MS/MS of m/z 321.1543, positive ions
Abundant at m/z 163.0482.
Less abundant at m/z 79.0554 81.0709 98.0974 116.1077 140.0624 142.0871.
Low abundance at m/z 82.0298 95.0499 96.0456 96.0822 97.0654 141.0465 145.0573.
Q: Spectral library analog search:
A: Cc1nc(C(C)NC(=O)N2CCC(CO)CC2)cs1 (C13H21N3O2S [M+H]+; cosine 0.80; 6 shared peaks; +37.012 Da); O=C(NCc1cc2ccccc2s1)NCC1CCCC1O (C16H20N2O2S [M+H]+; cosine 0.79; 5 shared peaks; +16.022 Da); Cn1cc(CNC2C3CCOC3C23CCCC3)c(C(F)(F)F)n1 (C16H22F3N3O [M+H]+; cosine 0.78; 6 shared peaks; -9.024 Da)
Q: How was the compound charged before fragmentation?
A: [M+H]+
Q: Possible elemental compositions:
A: C13H19F3N4O2 (+3.2 ppm), C8H17F5N8 (-8.2 ppm), C16H16N8 (-8.6 ppm); 32 CHNOPSFCl formulas within 10 ppm
Q: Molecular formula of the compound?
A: C13H19F3N4O2
Q: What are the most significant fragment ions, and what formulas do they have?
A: 163.0482 C6H6F3N2+, 145.0573 C6H7F2N2+, 142.0871 C7H12NO2+, 140.0624 C6H7FN3+, 116.1077 C6H14NO+, 98.0974 C6H12N+, 96.0822 C6H10N+, 81.0709 C6H9+
Q: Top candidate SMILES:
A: CC1CN(C(=O)NCc2cn(C)nc2C(F)(F)F)CC1CO
Q: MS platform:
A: Bruker timsTOF Pro 2
Q: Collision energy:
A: 40 eV
Q: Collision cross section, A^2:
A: 170.5
